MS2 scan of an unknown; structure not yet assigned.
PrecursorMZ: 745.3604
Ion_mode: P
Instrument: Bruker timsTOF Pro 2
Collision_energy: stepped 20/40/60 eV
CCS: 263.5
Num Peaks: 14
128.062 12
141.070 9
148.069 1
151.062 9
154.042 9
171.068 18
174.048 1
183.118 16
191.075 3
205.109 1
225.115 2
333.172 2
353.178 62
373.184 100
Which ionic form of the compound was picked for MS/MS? [2M+H]+
Major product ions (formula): 373.184 C20H23F2N4O+
Write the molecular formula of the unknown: C20H22F2N4O
Unsaturation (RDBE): 11
What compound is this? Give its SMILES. Cn1ncc(NC(=O)NCC(C)(C)c2ccc3ccccc3c2)c1C(F)F
